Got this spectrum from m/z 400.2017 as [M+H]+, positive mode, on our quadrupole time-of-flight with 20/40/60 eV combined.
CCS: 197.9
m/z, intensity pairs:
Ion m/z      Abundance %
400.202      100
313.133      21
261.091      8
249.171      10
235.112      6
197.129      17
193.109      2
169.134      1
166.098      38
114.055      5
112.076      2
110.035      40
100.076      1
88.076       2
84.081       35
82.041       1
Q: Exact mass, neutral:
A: 399.1940
Q: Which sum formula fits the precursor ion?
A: C17H30N5O4S+
Q: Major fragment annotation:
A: 313.133 C13H21N4O3S+; 249.171 C13H21N4O+; 166.098 C8H12N3O+; 110.035 C4H4N3O+; 84.081 C5H10N+
Q: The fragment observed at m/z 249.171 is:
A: C13H21N4O+
Q: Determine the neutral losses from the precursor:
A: C4H9NO (morpholine) to 313.133
Q: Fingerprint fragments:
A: 84.081 = tetrahydropyridinium (piperidine type)
Q: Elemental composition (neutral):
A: C17H29N5O4S
Q: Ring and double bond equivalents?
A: 6
Q: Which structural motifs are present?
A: sulfonamide, urea, piperidine, morpholine, pyrazole
Q: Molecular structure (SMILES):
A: CC(C)Cn1cc(NC(=O)N2CCCC(S(=O)(=O)N3CCOCC3)C2)cn1
Q: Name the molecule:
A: N-[1-(2-methylpropyl)-1H-pyrazol-4-yl]-3-(morpholine-4-sulfonyl)piperidine-1-carboxamide
